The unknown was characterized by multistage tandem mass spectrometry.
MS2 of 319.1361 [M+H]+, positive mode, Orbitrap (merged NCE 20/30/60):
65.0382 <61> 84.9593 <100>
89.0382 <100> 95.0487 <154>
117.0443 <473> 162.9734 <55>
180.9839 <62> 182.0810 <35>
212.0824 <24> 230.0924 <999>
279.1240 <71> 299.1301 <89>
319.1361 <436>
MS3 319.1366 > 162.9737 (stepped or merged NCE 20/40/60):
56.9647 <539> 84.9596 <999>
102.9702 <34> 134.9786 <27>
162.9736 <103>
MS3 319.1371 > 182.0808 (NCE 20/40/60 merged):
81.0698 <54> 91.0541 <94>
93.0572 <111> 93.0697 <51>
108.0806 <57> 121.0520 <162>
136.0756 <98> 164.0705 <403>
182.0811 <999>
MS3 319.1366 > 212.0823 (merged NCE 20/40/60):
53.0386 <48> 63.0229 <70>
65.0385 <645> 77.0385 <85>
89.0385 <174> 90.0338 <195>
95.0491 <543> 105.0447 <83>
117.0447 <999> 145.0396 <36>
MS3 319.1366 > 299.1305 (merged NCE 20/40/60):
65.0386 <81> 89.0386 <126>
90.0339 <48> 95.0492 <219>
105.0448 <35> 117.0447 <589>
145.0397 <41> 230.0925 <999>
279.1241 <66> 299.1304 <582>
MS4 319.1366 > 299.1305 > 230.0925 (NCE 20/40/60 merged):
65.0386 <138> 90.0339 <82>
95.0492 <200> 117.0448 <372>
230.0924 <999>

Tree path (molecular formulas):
C16H17F2N4O+ -(C4H7F2N)-> C12H10N3O+
C16H17F2N4O+ -(FH)-> C16H16FN4O+
Formula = C16H16F2N4O
Smiles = O=C(NC1(C(F)F)CC1)c1nc(C2CC2)n(-c2ccccc2)n1
